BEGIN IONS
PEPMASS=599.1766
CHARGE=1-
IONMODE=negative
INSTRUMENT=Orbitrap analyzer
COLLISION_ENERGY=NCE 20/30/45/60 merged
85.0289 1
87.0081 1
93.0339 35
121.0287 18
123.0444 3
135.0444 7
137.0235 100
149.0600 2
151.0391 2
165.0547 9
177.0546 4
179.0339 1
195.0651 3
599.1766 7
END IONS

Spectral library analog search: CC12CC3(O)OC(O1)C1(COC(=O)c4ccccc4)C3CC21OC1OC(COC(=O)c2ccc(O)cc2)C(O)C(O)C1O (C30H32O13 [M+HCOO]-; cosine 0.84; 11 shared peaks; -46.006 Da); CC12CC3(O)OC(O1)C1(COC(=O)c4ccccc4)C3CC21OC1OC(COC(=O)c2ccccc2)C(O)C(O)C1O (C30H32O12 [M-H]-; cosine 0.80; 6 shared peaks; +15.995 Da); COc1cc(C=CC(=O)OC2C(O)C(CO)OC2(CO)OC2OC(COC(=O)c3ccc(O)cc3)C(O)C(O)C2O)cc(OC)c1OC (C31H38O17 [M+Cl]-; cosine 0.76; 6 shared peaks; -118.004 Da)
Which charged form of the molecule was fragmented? [M-H]-
Neutral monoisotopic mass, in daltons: 600.1843
Formulas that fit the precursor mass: C30H32O13 (-0.7 ppm), C19H37Cl2F6N4O4P (+0.8 ppm), C23H29F5N4O9 (-2.7 ppm), C17H35F6N4O8PS (+3.6 ppm); 421 CHNOPSFCl formulas within 5 ppm
Provide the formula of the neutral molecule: C30H32O13
Compound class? Lipids and lipid-like molecules / Prenol lipids
Q: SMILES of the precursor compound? CC12CC3(O)OC(O1)C1(COC(=O)c4ccc(O)cc4)C3CC21OC1OC(COC(=O)c2ccccc2)C(O)C(O)C1O
Identified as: Benzoyloxypaeoniflorin
Most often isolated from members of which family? Paeoniaceae
